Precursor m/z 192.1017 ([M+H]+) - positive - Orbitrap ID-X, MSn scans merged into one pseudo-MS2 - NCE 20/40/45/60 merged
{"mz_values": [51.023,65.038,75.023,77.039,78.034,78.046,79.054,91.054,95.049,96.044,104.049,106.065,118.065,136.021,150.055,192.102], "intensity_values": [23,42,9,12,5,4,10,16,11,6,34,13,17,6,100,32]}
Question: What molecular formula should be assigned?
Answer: C11H13NO2
Question: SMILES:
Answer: O=C(O)c1cccc(N2CCCC2)c1
